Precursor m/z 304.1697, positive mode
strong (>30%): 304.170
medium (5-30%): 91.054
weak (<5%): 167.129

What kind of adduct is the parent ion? [M+H]+. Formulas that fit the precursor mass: C21H21NO (+0.4 ppm), C10H24ClF2N5O (-4.4 ppm), C16H21F4N (+4.7 ppm); 10 CHNOPSFCl formulas within 5 ppm. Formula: C21H21NO. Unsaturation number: 12. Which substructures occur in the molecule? ketone; benzene ring; indole. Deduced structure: CC1(C)CCC(=O)c2c1n(Cc1ccccc1)c1ccccc21. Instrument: Orbitrap ID-X. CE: NCE 20.
